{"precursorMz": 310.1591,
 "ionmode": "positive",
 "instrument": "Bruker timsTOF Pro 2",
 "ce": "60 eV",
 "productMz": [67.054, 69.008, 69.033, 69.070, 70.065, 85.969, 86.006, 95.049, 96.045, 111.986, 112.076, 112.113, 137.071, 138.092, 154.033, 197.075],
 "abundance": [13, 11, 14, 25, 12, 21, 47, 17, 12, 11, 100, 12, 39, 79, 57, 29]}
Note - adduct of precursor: [M+H]+
What's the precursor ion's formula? C15H24N3O2S+
The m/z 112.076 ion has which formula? C6H10NO+
Provide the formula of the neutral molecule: C15H23N3O2S
Substructures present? amide, thioether, pyrimidine
Top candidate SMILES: CCCc1cc(O)nc(SC(C)C(=O)NC2CCCC2)n1
